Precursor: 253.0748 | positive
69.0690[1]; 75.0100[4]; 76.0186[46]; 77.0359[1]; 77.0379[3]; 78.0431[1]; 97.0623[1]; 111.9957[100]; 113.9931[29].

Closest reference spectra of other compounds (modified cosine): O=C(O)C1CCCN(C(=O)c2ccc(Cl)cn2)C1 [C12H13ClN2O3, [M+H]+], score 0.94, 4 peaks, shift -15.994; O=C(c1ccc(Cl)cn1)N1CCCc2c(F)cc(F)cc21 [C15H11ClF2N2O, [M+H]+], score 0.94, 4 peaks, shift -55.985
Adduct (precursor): [M+H-H2O]+
Formula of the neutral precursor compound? C12H15ClN2O3
Key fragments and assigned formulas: 111.9957 C5H3ClN+, 76.0186 C5H2N+, 75.0100 C5HN+
What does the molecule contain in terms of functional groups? amide, alcohol, pyridine, aryl chloride
Proposed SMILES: O=C(NCC1(O)CCOCC1)c1ccc(Cl)cn1
Instrument: Bruker timsTOF Pro 2
Energy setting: 60 eV
CCS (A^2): 153.2
